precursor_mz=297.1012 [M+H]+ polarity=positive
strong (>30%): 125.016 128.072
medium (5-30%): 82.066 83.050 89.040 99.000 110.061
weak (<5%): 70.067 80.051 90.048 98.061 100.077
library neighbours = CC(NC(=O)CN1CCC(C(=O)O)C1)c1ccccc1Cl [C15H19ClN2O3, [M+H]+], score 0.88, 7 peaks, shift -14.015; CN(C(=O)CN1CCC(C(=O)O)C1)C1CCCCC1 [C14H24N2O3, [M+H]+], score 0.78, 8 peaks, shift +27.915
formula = C14H17ClN2O3
fragments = 128.072 C6H10NO2+; 125.016 C7H6Cl+; 110.061 C6H8NO+
smiles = O=C(CN1CCC(C(=O)O)C1)NCc1ccc(Cl)cc1
name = 1-({[(4-chlorophenyl)methyl]carbamoyl}methyl)pyrrolidine-3-carboxylic acid
instrument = Bruker timsTOF Pro 2
collision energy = 60 eV
ccs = 175.5
